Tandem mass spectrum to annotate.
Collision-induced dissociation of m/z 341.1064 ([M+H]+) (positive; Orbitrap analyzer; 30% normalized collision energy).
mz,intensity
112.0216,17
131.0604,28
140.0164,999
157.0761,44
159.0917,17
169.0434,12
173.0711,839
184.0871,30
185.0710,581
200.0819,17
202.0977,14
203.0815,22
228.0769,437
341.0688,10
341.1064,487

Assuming [M+H]+, subtracting the adduct gives 341.1064 - 1.0073 = 340.0991 Da for the neutral.
A 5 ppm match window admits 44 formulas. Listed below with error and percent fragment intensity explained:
C17H16N4O2S -0.8 ppm, 100%
C9H18ClFN8OS -1.6 ppm, 99%
C14H14F2N4O4 +2.4 ppm, 66%
C10H13FN10OS +3.7 ppm, 85%
C14H17FN4O3S -4.2 ppm, 100%
Fragment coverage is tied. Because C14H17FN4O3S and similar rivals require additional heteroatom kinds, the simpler C17H16N4O2S is chosen (-0.8 ppm; RDBE 12).
With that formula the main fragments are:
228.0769 C12H10N3O2+, loss of C5H7NS
185.0710 C11H9N2O+, loss of C6H8N2OS
184.0871 C11H10N3+, loss of C6H7NO2S
173.0711 C10H9N2O+, loss of C7H8N2OS
157.0761 C10H9N2+, loss of C7H8N2O2S
140.0164 C6H6NOS+, loss of C11H11N3O
Candidate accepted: Cc1nc(C)c(C(=O)N2CCc3nc4ccccn4c(=O)c3C2)s1, C17H16N4O2S.
